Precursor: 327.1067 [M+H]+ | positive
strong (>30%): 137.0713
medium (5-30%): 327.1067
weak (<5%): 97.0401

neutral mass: 326.0991
formula: C14H13F3N4O2
fragments: 137.0713 C7H9N2O+
groups: amide, pyridine, pyrazole, trifluoromethyl
smiles: c1(C(F)(F)F)ccc(C(=O)NCc2cc3n(n2)CCCO3)cn1
instrument: Bruker timsTOF Pro 2
collision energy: stepped 20/40/60 eV
ccs: 176.7
